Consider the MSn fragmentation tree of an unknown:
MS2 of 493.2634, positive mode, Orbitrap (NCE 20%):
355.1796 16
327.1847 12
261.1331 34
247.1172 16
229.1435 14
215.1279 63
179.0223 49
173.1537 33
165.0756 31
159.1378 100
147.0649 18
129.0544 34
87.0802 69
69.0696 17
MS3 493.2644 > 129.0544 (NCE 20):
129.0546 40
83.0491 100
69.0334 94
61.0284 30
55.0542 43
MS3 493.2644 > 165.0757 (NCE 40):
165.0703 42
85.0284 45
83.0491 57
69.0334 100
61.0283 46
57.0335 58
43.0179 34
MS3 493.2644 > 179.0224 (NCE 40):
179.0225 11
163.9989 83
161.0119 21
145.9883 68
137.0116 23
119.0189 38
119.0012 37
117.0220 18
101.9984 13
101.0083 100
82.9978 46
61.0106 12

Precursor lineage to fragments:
C23H41O11+ -(C17H32O8)-> C6H9O3+
C23H41O11+ -(C17H28O6)-> C6H13O5+
adduct	[M+H-H2O]+
formula	C23H42O12
smiles	CCC(C)C(O)C(=O)OC(C(=O)OC(C(=O)OCC(O)C(O)C(O)C(O)CO)C(C)CC)C(C)C
